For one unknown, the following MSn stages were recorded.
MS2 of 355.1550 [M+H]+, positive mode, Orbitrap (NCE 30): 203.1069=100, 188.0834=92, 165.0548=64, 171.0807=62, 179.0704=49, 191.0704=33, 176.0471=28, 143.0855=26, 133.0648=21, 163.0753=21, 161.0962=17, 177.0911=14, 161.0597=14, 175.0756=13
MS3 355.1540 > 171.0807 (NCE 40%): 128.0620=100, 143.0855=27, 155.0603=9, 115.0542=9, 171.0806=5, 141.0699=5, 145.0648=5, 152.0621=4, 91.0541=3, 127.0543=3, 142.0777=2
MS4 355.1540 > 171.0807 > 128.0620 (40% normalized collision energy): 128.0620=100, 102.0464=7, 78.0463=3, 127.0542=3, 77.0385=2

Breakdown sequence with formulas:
C21H23O5+ -(C9H12O4)-> C12H11O+ -(C2H3O)-> C10H8+
Anyone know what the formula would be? C21H22O5
What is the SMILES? CC=Cc1cc(OC)c2c(c1)C(C)C(c1cc(OC)c3c(c1)OCO3)O2
Known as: 4-methoxy-6-[7-methoxy-3-methyl-5-[(E)-prop-1-enyl]-2,3-dihydro-1-benzofuran-2-yl]-1,3-benzodioxole
